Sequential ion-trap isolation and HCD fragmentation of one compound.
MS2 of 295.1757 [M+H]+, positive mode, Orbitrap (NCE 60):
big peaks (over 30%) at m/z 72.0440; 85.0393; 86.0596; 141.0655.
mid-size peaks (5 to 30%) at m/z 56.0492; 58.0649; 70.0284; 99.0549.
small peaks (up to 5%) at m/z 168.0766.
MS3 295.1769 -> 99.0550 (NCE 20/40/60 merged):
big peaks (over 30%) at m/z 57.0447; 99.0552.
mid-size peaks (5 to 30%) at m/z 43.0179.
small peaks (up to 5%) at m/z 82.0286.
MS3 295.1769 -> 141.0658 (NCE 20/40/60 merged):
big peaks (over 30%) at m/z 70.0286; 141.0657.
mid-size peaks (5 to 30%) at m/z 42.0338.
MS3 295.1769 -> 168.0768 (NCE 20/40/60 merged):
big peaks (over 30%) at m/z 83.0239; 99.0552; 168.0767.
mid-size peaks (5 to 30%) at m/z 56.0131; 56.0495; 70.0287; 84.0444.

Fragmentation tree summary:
C14H23N4O3+ -(C10H16N2O2)-> C4H7N2O+
C14H23N4O3+ -(C8H14N2O)-> C6H9N2O2+
C14H23N4O3+ -(C7H13NO)-> C7H10N3O2+
formula	C14H22N4O3
smiles	Cc1nnc(C2CN(C(=O)NCC3CCCC3)CCO2)o1
